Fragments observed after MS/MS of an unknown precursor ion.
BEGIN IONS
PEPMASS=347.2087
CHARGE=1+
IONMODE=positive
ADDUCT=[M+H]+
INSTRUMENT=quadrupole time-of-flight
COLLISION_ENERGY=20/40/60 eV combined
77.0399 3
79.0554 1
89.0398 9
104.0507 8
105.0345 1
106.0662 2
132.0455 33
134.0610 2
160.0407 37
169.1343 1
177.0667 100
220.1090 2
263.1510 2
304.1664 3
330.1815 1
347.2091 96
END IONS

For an [M+H]+ ion, the uncharged species has mass 347.2087 - 1.0073 = 346.2014 Da.
Candidates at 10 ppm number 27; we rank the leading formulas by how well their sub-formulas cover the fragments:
C18H26N4O3 +2.7 ppm, 100%
C15H28ClFN6 -9.8 ppm, 87%
C13H24F2N8O -7.8 ppm, 80%
Peak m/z 220.1090 is consistent with C11H14N3O2+, a subformula of C18H26N4O3 but not of C15H28ClFN6.
Given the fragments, C18H26N4O3 is the most plausible formula (+2.7 ppm; RDBE 8).
Fragment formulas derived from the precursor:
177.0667 C9H9N2O2+, loss of C9H18N2O
160.0407 C9H6NO2+, loss of C9H21N3O
132.0455 C8H6NO+, loss of C10H21N3O2
104.0507 C7H6N+, loss of C11H21N3O3
89.0398 C7H5+, loss of C11H22N4O3
Result: ({4-[4-(oxan-4-yl)piperazine-1-carbonyl]phenyl}methyl)urea | C18H26N4O3 | NC(=O)NCc1ccc(C(=O)N2CCN(C3CCOCC3)CC2)cc1
Other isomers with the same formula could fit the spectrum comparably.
